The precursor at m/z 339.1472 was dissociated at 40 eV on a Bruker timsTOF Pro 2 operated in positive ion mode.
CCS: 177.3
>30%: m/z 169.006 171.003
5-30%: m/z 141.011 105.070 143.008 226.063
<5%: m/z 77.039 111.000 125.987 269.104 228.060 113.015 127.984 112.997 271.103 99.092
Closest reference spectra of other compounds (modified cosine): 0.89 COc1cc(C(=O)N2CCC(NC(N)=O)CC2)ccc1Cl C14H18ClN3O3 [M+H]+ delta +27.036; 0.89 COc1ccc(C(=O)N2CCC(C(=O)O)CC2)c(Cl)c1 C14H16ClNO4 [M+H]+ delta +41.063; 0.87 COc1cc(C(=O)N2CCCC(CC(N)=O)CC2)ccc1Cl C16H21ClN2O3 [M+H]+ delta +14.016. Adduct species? [M+H]+. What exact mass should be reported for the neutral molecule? 338.1397. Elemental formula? C17H23ClN2O3. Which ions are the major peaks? 226.063 C11H13ClNO2+; 169.006 C8H6ClO2+; 141.011 C7H6ClO+; 125.987 C6H3ClO+; 111.000 C6H4Cl+; 77.039 C6H5+. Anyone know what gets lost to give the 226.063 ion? C6H11NO. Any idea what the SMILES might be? C1CN(C(=O)c2ccc(Cl)c(OC)c2)CCCN1C(=O)C(C)C.
